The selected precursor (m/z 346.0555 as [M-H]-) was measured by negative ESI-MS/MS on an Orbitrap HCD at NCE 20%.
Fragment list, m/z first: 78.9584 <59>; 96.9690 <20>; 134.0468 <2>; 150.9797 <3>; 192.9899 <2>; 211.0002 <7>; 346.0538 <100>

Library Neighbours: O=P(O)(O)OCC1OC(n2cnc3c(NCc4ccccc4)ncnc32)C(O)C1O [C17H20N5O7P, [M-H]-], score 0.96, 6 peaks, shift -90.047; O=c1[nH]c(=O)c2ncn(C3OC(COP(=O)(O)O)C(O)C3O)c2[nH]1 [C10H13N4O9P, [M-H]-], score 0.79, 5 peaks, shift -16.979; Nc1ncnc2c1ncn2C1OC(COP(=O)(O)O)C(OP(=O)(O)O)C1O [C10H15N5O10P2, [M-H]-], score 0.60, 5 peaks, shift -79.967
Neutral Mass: 347.0631
Candidate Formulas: C8H16F2N5O4PS (-0.3 ppm), C10H14N5O7P (-0.9 ppm), C12H9N7O6 (+3.9 ppm), C12H24Cl2NO2PS (-4.2 ppm); 51 CHNOPSFCl formulas within 5 ppm
Formula: C10H14N5O7P
Fragments: 96.9690 H2O4P-; 78.9584 O3P-
Diagnostic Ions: 134.0468 = deprotonated adenine, 96.9690 = dihydrogen phosphate, 78.9584 = metaphosphate
Class: Purine ribonucleotides
Name: 5'-adenylic acid
Smiles: Nc1ncnc2c1ncn2C1OC(COP(=O)(O)O)C(O)C1O
Reported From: Homo sapiens, Caenorhabditis elegans and 2 more
